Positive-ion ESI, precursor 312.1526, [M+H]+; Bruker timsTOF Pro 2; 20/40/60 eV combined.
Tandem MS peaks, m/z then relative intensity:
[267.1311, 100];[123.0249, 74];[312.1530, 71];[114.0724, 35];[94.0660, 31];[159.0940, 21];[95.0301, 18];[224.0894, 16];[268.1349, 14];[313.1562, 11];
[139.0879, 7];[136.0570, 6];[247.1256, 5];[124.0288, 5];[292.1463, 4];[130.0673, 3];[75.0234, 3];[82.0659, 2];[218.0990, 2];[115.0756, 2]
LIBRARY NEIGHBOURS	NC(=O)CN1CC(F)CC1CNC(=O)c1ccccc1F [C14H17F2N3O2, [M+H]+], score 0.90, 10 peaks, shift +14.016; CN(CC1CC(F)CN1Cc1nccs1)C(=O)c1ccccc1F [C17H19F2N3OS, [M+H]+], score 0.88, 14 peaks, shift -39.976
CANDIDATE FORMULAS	C15H19F2N3O2 (+2.5 ppm), C15H22FN3OS (-4.6 ppm), C8H16F3N9O (+7.5 ppm); 27 CHNOPSFCl formulas within 10 ppm
FORMULA	C15H19F2N3O2
FRAGMENTS	267.1311 C14H17F2N2O+; 159.0940 C7H12FN2O+; 114.0724 C6H9FN+
NEUTRAL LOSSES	CH3NO (formamide (or NH3 + CO)) to 267.1311
SMILES	N(C)(CC1CC(F)CN1CC(N)=O)C(=O)c1ccccc1F
